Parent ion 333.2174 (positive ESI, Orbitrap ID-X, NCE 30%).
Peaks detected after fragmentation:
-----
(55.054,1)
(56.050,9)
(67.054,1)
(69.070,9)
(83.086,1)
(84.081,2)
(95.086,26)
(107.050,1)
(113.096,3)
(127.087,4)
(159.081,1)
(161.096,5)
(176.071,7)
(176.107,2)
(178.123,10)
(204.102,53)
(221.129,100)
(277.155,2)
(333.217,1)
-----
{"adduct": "[M+H]+", "formula": "C19H28N2O3", "groups": "phenol, urea, benzene ring, piperidine", "smiles": "CC1(C)CC(NC(=O)N2CCC(c3ccc(O)cc3)CC2)CCO1"}
